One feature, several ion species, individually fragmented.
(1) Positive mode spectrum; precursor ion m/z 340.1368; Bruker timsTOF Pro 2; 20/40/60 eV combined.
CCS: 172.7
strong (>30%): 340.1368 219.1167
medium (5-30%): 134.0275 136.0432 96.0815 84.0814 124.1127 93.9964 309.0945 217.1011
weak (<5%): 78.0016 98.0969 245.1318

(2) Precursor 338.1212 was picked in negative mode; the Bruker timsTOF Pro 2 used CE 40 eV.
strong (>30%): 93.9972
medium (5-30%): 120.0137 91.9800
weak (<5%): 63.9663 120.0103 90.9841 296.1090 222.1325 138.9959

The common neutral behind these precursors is 339.1295 from 340.1368 as [M+H]+, 339.1285 from 338.1212 as [M-H]-.
Question: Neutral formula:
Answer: C12H25N3O4S2
Question: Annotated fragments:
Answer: from the [M+H]+ precursor, 219.1167 C9H19N2O2S+, 136.0432 C4H10NO2S+, 134.0275 C4H8NO2S+, 96.0815 C6H10N+, 84.0814 C5H10N+
Question: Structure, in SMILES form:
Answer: CNS(=O)(=O)CCCN1CCCC(N2CCCS2(=O)=O)C1
Question: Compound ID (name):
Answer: 3-[3-(1,1-dioxo-1lambda6,2-thiazolidin-2-yl)piperidin-1-yl]-N-methylpropane-1-sulfonamide
